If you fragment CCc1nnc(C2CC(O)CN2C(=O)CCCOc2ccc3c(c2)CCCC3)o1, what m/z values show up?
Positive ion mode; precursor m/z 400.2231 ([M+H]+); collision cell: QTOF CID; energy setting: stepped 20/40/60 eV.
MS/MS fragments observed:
<peaks>
  252.1340[100]
  217.1231[40]
  400.2248[31]
  68.0509[17]
  86.0612[16]
  184.1095[14]
  199.1120[11]
  157.0621[7]
  136.0770[7]
  154.0858[6]
  173.0983[6]
  154.0804[6]
  128.0720[5]
  137.0796[5]
  128.0632[4]
  129.0601[4]
  138.0926[4]
  167.0794[3]
  253.1424[3]
</peaks>
